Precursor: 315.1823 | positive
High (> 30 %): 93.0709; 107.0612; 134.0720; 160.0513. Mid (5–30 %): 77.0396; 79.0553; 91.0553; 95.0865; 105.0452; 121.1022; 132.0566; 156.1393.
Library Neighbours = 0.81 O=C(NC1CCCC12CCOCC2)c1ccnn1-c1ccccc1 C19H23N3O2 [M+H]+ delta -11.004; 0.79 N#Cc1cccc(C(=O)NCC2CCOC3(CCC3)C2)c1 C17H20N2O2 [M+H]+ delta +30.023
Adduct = [M+H]+
Candidate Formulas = C14H23FN4O3 (-1.3 ppm), C17H22N4O2 (+2.4 ppm), C12H22F4N4O (+6.5 ppm), C14H26N4O2S (-8.4 ppm); 28 CHNOPSFCl formulas within 10 ppm
Formula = C17H22N4O2
Groups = urea, pyridine, pyrazole
Smiles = O=C(NCC1CCCC2(CCC2)O1)Nc1cnn2ccccc12
Name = 3-({5-oxaspiro[3.5]nonan-6-yl}methyl)-1-{pyrazolo[1,5-a]pyridin-3-yl}urea
Instrument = Bruker timsTOF Pro 2
Collision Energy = 40 eV
Ccs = 178.3
